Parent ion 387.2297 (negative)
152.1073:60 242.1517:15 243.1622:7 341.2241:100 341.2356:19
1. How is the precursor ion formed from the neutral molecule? [M+HCOO]-
2. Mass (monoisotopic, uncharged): 342.2307
3. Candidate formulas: C16H33F3N2S (-0.5 ppm), C21H30N2O2 (+2.2 ppm), C10H30N8O5 (-7.1 ppm); 21 CHNOPSFCl formulas within 10 ppm
4. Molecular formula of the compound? C21H30N2O2
5. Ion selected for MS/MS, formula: C22H31N2O4-
6. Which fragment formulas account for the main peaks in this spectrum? 341.2241 C21H29N2O2-, 152.1073 C9H14NO-
7. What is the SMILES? CCC(C)NC(=O)c1cccc(CNC(=O)CC2CC3CCC2C3)c1
8. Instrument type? Bruker timsTOF Pro 2
9. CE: 40 eV
10. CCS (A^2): 195.9
